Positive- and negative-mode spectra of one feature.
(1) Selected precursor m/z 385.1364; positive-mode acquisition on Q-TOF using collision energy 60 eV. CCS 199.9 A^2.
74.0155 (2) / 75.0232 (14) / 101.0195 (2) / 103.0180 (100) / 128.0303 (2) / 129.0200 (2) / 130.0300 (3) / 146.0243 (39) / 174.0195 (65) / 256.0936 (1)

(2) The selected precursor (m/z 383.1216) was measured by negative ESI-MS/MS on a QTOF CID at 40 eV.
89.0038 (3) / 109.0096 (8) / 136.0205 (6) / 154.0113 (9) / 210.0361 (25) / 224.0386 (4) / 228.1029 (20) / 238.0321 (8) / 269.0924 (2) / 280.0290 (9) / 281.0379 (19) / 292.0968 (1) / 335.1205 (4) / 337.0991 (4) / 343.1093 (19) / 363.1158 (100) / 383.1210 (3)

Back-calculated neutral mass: 384.1291 from 385.1364 as [M+H]+; 384.1289 from 383.1216 as [M-H]-.
1. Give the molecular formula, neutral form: C21H18F2N2O3
2. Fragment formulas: from the [M-H]- precursor, 363.1158 C21H16FN2O3-, 343.1093 C21H15N2O3-, 281.0379 C15H6FN2O3-, 228.1029 C14H14NO2-, 210.0361 C13H5FNO-
3. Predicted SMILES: O=C(Nc1cc(F)ccc1F)c1ccc2c(c1)C(=O)N(C1CCCCC1)C2=O
